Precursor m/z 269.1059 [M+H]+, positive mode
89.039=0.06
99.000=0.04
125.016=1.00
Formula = C13H17ClN2O2
Fragments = 125.016 C7H6Cl+; 89.039 C7H5+
Rdbe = 6
Smiles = C1CNCCN1C(=O)COCc1ccccc1Cl
Instrument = Bruker timsTOF Pro 2
Collision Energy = 40 eV
Ccs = 158.1
